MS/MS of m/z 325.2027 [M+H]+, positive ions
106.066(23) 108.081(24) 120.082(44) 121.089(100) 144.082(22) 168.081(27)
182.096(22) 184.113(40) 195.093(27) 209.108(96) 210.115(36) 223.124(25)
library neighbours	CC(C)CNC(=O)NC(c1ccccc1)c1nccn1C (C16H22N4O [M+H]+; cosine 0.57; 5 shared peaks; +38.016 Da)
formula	C19H24N4O
precursor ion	C19H25N4O+
fragments	223.124 C15H15N2+; 209.108 C14H13N2+; 195.093 C13H11N2+; 182.096 C13H12N+; 121.089 C8H11N+; 120.082 C8H10N+; 108.081 C7H10N+; 106.066 C7H8N+
smiles	Cc1cc(CNc2cccc(CN3CCNC(=O)C3)c2)cc(C)n1
instrument	Bruker timsTOF Pro 2
collision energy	60 eV
ccs	170.2
